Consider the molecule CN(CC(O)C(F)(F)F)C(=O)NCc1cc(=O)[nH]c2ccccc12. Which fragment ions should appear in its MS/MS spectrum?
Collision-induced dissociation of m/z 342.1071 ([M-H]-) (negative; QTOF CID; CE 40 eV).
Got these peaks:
144.0452 : 1.00 <C9H6NO->
199.0516 : 0.83 <C11H7N2O2->
198.0567 : 0.75
173.0722 : 0.72 <C10H9N2O->
170.0594 : 0.27
68.9961 : 0.17 <CF3->
68.9981 : 0.06
116.0496 : 0.05 <C8H6N->
103.0417 : 0.03
101.0375 : 0.03
CCS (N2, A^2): 174.9
